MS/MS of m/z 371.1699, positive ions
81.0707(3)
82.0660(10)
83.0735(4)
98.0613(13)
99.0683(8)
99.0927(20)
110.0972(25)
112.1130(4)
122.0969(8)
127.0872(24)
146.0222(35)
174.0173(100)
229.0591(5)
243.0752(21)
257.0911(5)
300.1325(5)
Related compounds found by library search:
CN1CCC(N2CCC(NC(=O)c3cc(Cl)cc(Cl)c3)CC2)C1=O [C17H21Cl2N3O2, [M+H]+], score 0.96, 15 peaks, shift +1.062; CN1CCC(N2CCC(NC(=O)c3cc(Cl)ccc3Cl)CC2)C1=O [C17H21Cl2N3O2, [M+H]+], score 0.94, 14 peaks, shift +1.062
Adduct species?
[M+H]+
Formula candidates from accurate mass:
C16H28F2O5S (+0.2 ppm), C14H22F4N4O3 (-0.5 ppm), C17H21F3N4O2 (+2.6 ppm), C15H27FO9 (-3.5 ppm), C23H19FN4 (+8.8 ppm); 77 CHNOPSFCl formulas within 10 ppm
Formula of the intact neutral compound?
C17H21F3N4O2
Predicted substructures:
amide, lactam, tertiary amine, pyridine, piperidine, trifluoromethyl
Which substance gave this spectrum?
N-[1-(1-methyl-2-oxopyrrolidin-3-yl)piperidin-4-yl]-5-(trifluoromethyl)pyridine-3-carboxamide
What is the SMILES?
CN1CCC(N2CCC(NC(=O)c3cncc(C(F)(F)F)c3)CC2)C1=O
Instrument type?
Bruker timsTOF Pro 2
CE:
60 eV
Collision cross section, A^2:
188.3
